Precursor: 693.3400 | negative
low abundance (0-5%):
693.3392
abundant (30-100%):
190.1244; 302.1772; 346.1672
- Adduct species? [2M-H]-
- Molecule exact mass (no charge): 347.1733
- Molecular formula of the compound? C19H25NO5
- Write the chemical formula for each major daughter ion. 346.1672 C19H24NO5-, 302.1772 C18H24NO3-, 190.1244 C12H16NO-
- Functional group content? carboxylic acid, amide, benzene ring
- Putative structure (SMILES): O=C(O)C1(C(=O)Nc2cccc(OC3CCCCC3)c2)CCOCC1
- MS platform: Bruker timsTOF Pro 2
- Energy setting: 20/40/60 eV combined
- CCS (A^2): 256.8
